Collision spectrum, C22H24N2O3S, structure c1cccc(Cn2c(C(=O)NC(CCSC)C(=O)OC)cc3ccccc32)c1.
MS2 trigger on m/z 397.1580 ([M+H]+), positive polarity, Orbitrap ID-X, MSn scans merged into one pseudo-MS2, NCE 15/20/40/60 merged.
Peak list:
big peaks:
234.0912 [C16H12NO+]
mid-size peaks:
61.0105 [C2H5S+] 91.0540 [C7H7+] 144.0442 [C9H6NO+] 187.0542 [C15H7+] 189.0698 [C15H9+] 208.1121 [C15H14N+] 214.0651 [C16H8N+] 216.0807 [C16H10N+] 217.0884 233.0831 [C16H11NO+] 259.1074 [C14H15N2O3+]
small peaks:
65.0385 162.0584 [C6H12NO2S+] 163.0542 188.0620 [C15H8+] 190.0650 199.0863 [C12H11N2O+] 206.0961 [C15H12N+] 215.0729
